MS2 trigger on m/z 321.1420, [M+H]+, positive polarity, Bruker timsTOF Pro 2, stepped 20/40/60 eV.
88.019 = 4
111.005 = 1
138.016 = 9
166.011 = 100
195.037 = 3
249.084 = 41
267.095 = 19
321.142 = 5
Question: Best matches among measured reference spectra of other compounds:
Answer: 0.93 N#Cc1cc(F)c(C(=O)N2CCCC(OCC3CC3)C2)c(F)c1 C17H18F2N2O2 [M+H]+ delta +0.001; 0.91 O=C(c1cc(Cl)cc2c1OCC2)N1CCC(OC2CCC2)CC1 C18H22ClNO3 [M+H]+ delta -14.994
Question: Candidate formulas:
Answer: C11H24Cl2F2N4 (+0.4 ppm), C7H19F3N8OS (-2.3 ppm), C17H18F2N2O2 (+3.4 ppm), C9H23ClF2N6S (-4.5 ppm), C16H20N2O5 (-7.8 ppm); 46 CHNOPSFCl formulas within 10 ppm
Question: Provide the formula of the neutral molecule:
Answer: C17H18F2N2O2
Question: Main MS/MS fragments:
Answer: 267.095 C13H13F2N2O2+; 249.084 C13H11F2N2O+; 166.011 C8H2F2NO+
Question: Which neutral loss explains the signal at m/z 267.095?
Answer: C4H6
Question: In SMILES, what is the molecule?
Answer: N#Cc1cc(F)c(C(=O)N2CCC(OC3CCC3)CC2)c(F)c1
